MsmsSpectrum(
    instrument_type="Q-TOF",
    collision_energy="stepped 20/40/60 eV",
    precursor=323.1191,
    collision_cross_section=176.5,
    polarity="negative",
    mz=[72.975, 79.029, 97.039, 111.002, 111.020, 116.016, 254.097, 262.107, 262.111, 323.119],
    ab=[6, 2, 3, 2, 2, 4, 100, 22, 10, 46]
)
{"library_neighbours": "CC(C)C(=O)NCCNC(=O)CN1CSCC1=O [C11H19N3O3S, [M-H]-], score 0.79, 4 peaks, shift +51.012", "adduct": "[M-H]-", "formula": "C14H20N4O3S", "fragments": "262.107 C12H14N4O3-; 254.097 C11H16N3O2S-; 72.975 C2HOS-", "groups": "amide, lactam, thioether, imidazole", "smiles": "CCn1ccnc1C1OCCC1NC(=O)CN1CSCC1=O", "name": "N-[(2S,3S)-2-(1-ethyl-1H-imidazol-2-yl)oxolan-3-yl]-2-(4-oxo-1,3-thiazolidin-3-yl)acetamide"}
